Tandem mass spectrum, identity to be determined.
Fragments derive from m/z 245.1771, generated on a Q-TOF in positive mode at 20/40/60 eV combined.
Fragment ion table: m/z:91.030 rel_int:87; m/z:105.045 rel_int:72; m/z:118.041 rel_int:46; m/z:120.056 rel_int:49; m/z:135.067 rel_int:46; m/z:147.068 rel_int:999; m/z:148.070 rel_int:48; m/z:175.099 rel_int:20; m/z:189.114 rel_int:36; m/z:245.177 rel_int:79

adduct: [M+H]+
formula: C14H20N4
smiles: Cc1cc(C#N)nc(N2CC(C)(C)C2C(C)C)n1
